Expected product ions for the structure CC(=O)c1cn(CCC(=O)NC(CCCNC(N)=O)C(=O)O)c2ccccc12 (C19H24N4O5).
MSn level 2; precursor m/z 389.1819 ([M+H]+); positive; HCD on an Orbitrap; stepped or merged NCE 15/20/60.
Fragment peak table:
70.065 24
130.065 100
172.076 23
286.155 11
330.145 24
346.176 12
372.155 37
389.182 10
